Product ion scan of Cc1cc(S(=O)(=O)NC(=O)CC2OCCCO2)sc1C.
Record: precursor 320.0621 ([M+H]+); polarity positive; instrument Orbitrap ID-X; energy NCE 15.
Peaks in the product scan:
87.0440/100 = C4H7O2+
129.0546/3 = C6H9O3+
174.9886/12 = C6H7O2S2+
233.0305/25
303.0363/3 = C12H15O5S2+
320.0628/2 = C12H18NO5S2+
